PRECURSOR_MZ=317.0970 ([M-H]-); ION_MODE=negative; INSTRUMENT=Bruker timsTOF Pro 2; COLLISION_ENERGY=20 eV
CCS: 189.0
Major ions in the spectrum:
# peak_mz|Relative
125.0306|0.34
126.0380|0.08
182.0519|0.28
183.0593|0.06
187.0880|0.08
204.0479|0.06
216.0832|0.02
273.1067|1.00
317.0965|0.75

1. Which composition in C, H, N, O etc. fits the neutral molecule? C16H18N2O3S
2. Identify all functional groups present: carboxylic acid, amide, benzene ring, thiazole
3. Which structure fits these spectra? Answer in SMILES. CCCc1ncc(C(=O)N(C)Cc2ccc(C(=O)O)cc2)s1
